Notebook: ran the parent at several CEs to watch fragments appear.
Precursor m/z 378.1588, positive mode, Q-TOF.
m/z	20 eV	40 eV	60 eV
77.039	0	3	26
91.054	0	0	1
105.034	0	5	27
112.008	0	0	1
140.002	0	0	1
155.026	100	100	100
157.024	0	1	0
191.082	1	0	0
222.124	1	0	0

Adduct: [M+H]+
Fragments: 155.026 C8H8ClO+, 105.034 C7H5O+, 77.039 C6H5+
Formula: C19H24ClN3O3
Smiles: COc1ccc(CN(C)C(=O)c2nn(C)c3c2CC(C)OC3C)cc1Cl
